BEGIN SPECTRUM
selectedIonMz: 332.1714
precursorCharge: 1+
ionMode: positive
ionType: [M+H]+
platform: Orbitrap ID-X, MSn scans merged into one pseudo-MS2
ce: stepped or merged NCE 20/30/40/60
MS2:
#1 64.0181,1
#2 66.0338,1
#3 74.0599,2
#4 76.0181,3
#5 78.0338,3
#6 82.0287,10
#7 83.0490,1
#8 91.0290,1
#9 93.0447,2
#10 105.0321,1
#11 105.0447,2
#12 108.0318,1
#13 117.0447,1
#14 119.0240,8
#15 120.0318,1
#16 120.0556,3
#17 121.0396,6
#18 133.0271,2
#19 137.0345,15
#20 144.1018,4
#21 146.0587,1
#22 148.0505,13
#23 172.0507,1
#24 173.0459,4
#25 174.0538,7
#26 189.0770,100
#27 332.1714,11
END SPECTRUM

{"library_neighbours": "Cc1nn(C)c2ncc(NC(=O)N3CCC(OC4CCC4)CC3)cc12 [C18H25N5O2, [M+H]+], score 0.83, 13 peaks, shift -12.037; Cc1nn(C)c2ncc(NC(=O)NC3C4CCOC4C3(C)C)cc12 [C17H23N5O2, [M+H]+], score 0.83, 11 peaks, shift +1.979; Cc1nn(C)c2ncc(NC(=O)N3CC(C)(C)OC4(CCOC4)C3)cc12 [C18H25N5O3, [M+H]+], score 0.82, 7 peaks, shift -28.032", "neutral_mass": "331.1644", "candidate_formulas": "C16H21N5O3 (-1.0 ppm), C15H29Cl2F2N (-1.2 ppm), C12H25F3N3O2P (+1.4 ppm), C11H22ClN9O (+1.6 ppm), C10H27Cl2N7O (-3.9 ppm); 18 CHNOPSFCl formulas within 5 ppm", "formula": "C16H21N5O3", "fragments": "189.0770 C9H9N4O+; 137.0345 C6H5N2O2+; 82.0287 C4H4NO+", "rdbe": "9", "groups": "urea, pyridine, morpholine, pyrazole", "smiles": "Cc1nn(C)c2ncc(NC(=O)N3CCOC4(CCOC4)C3)cc12", "name": "N-{1,3-dimethyl-1H-pyrazolo[3,4-b]pyridin-5-yl}-2,6-dioxa-9-azaspiro[4.5]decane-9-carboxamide"}
